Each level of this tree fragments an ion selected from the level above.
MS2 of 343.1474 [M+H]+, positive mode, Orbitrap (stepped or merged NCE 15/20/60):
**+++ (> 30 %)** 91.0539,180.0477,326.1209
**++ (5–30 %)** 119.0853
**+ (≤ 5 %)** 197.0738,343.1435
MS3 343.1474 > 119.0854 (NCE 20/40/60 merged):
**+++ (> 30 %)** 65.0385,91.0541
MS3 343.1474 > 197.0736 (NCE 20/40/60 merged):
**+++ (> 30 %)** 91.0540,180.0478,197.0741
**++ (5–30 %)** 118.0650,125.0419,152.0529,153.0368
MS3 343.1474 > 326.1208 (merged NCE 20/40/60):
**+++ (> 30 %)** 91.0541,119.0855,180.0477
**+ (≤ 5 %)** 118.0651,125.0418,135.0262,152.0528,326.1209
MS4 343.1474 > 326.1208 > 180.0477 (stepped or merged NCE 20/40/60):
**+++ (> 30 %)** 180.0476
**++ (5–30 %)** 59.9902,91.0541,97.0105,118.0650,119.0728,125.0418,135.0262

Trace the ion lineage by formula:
C19H23N2O2S+ -(C10H12N2O2S)-> C9H11+
C19H23N2O2S+ -(C10H10O)-> C9H13N2OS+
C19H23N2O2S+ -(H3N)-> C19H20NO2S+ -(C10H10O)-> C9H10NOS+
FORMULA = C19H22N2O2S
SMILES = CCC(C(=O)Nc1sc2c(c1C(N)=O)CCCC2)c1ccccc1
